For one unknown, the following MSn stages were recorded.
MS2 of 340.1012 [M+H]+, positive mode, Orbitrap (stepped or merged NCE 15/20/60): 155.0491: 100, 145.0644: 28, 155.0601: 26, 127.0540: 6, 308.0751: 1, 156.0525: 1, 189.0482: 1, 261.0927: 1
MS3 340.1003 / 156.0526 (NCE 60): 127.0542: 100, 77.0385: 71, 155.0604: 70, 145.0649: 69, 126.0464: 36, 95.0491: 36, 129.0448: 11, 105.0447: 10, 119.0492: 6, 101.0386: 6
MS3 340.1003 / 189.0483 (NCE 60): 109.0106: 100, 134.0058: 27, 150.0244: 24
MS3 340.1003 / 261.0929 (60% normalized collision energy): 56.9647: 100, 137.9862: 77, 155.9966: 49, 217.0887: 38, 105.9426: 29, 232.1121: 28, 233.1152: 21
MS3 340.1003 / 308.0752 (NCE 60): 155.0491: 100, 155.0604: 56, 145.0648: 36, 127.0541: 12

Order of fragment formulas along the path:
C19H18NO3S+, minus CH4O gives C18H14NO2S+
formula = C19H17NO3S
class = Naphthalenecarboxylic acids and derivatives
smiles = CCc1cc(C(=O)OC)c(NC(=O)c2cccc3ccccc23)s1
